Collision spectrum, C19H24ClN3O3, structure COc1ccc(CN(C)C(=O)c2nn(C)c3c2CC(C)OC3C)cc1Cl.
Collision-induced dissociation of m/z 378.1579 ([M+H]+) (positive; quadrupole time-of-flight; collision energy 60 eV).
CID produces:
m/z,I,Annotation
77.0389,26,C6H5+
105.0337,27,C7H5O+
155.0262,100,C8H8ClO+
